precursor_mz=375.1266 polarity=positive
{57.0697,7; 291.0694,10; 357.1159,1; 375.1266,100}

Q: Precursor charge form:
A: [M+H]+
Q: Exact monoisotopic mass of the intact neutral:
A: 374.1197
Q: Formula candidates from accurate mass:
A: C13H28ClN2O4PS (-0.7 ppm), C20H20ClFN2O2 (-1.1 ppm), C14H28Cl2N2O3S (-1.2 ppm), C14H15FN10S (+2.0 ppm), C12H26N2O7S2 (+3.2 ppm); 59 CHNOPSFCl formulas within 5 ppm
Q: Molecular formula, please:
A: C20H20ClFN2O2
Q: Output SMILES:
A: CC(C)(C)C(=O)N1CCc2ccc(NC(=O)c3ccc(F)cc3Cl)cc21
Q: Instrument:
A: Orbitrap ID-X
Q: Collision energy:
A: NCE 20
